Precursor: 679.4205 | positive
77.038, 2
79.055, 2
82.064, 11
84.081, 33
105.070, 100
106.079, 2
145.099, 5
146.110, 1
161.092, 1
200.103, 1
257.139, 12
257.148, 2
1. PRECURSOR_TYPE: [2M+H]+
2. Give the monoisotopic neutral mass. 339.2059
3. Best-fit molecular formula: C19H25N5O
4. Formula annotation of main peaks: 257.139 C14H17N4O+, 145.099 C11H13+, 105.070 C8H9+, 84.081 C5H10N+, 82.064 C5H8N+
5. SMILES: Cc1cccc(CN(C(=O)c2cn(C3CCNCC3)nn2)C2CC2)c1
6. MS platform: Bruker timsTOF Pro 2
7. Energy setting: 60 eV
8. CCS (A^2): 270.9
